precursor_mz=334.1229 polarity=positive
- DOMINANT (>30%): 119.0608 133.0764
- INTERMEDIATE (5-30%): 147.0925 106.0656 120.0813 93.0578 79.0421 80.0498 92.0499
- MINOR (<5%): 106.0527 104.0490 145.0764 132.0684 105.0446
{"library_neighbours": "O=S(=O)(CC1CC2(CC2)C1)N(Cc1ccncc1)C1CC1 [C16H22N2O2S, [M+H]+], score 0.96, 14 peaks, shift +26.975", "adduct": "[M+H]+", "formula": "C16H19N3O3S", "groups": "sulfonamide, pyridine", "smiles": "CCOc1ccc(S(=O)(=O)N(Cc2ccncc2)C2CC2)cn1", "name": "N-cyclopropyl-6-ethoxy-N-[(pyridin-4-yl)methyl]pyridine-3-sulfonamide", "instrument": "Bruker timsTOF Pro 2", "collision_energy": "40 eV", "ccs": "184.8"}
